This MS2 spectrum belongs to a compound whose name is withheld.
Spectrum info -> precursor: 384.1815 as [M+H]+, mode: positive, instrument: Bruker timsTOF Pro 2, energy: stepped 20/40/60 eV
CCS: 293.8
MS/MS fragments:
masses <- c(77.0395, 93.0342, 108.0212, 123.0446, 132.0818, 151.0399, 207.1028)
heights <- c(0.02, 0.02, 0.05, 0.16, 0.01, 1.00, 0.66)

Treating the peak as [M+H]+ leaves a neutral of 384.1815 - 1.0073 = 383.1742 Da.
Even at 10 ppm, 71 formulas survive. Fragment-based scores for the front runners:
C19H26FNO6 -0.5 ppm, 100%
C15H25N7O3S +0.7 ppm, 100%
C15H23ClFN9 -1.8 ppm, 100%
C22H25NO5 +2.5 ppm, 100%
C12H23F2N7O5 +3.5 ppm, 100%
Coverage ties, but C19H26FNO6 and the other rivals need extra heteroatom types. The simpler C22H25NO5 is right (+2.5 ppm; RDBE 11).
Main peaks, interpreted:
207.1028 C12H15O3+, loss of C10H11NO2
151.0399 C8H7O3+, loss of C14H19NO2
123.0446 C7H7O2+, loss of C15H19NO3
Substructure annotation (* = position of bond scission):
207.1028 *C(=O)c1ccc(OCC(C)C)c(OC)c1
151.0399 *Oc1ccc(C(*)=O)cc1OC
123.0446 *Oc1ccc(*)cc1OC
Identity: 2-[3-methoxy-4-(2-methylpropoxy)benzamido]-2,3-dihydro-1H-indene-2-carboxylic acid, C22H25NO5, structure COc1cc(C(=O)NC2(C(=O)O)Cc3ccccc3C2)ccc1OCC(C)C.
